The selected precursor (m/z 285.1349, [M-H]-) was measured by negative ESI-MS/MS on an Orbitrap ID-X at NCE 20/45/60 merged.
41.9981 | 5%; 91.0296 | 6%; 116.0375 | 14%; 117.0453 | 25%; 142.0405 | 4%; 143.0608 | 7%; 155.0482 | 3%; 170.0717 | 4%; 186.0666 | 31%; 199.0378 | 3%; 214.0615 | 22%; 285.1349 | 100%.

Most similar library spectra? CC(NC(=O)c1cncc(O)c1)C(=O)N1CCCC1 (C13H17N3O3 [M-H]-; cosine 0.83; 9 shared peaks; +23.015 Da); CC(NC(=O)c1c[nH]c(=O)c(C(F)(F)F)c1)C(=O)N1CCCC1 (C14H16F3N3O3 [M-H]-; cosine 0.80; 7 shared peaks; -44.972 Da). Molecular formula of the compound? C15H18N4O2. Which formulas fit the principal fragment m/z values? 214.0615 C11H8N3O2-; 199.0378 C10H5N3O2-; 186.0666 C10H8N3O-; 170.0717 C10H8N3-; 142.0405 C8H4N3-; 117.0453 C7H5N2-; 116.0375 C7H4N2-; 41.9981 CNO-. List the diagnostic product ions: 41.9981 = cyanate. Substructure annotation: amide; benzene ring; pyrrolidine; pyrazole. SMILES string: CC(NC(=O)c1ccc2cn[nH]c2c1)C(=O)N1CCCC1.
